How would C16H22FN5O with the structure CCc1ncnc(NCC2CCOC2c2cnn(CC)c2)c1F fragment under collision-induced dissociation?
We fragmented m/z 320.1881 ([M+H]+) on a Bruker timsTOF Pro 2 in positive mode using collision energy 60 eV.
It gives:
>30% | 112.0434 / 121.0287 / 139.0544 / 154.0781
5-30% | 80.0494 / 81.0446 / 85.0322 / 93.0337 / 94.0657 / 100.0561 / 109.0766 / 127.0669
CCS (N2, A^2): 175.2
